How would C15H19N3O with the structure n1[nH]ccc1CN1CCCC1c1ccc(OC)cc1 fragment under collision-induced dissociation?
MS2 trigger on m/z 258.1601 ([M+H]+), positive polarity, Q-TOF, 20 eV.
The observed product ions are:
81.0458 5
119.0500 3
146.0732 2
150.1033 7
161.0970 100
178.1234 8
241.1346 3
258.1609 86
Ion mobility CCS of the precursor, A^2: 160.0
